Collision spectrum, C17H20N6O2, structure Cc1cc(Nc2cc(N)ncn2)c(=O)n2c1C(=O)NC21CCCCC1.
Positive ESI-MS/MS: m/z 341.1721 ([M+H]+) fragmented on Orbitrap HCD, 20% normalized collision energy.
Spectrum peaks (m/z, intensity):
Big peaks, over 30%: [341.1722 [C17H21N6O2+]]
Mid-size peaks, 5 to 30%: [262.0938 216.0884 [C10H10N5O+] 244.0834 [C11H10N5O2+]]
